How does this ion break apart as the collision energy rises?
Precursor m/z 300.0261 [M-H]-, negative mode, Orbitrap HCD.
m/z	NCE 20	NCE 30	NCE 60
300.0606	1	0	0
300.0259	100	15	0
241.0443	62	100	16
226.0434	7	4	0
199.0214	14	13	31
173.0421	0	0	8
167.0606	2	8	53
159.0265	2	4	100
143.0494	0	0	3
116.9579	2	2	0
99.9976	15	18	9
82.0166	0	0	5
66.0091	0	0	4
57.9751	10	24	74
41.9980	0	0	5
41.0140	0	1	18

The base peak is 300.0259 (C14H10N3OS2-) when the collision energy is low and 159.0265 (C10H7S-) when it is high.
1. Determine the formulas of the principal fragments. 199.0214 C12H7OS-; 159.0265 C10H7S-; 99.9976 C2H2N3S-; 57.9751 CNS-
2. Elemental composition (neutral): C14H11N3OS2
3. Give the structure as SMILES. O=C(CSc1ccc2ccccc2c1)Nc1nncs1
